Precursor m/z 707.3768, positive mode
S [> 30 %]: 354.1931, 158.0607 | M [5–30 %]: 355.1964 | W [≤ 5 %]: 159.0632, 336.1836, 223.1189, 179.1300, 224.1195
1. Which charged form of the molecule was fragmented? [2M+H]+
2. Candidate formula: C19H23N5O2
3. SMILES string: Cn1cnnc1C1CC(O)C(CNC(=O)c2cn(C)c3ccccc23)C1
4. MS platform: Bruker timsTOF Pro 2
5. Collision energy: 20/40/60 eV combined
6. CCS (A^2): 251.5
